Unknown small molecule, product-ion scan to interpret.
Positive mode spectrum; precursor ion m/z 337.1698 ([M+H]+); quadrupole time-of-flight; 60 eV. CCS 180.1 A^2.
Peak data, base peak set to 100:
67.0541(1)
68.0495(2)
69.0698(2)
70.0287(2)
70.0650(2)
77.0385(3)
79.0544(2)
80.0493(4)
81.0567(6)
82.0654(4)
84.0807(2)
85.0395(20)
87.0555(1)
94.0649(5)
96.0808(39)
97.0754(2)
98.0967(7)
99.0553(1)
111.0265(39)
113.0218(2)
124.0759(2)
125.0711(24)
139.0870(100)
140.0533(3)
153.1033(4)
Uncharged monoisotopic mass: 336.1620
Formula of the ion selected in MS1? C16H25N4O2S+
What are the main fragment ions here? 139.0870 C7H11N2O+, 125.0711 C6H9N2O+, 111.0265 C6H7S+, 98.0967 C6H12N+, 96.0808 C6H10N+, 94.0649 C6H8N+, 85.0395 C3H5N2O+, 81.0567 C5H7N+
Determine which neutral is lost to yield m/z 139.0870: C9H14N2OS
Assigned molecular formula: C16H24N4O2S
Functional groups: amide; tertiary amine; urea; piperidine; thiophene
Give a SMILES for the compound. O=C(CN1CCC(N2CCNC2=O)CC1)NCCc1ccsc1
Molecule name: 2-[4-(2-oxoimidazolidin-1-yl)piperidin-1-yl]-N-[2-(thiophen-3-yl)ethyl]acetamide
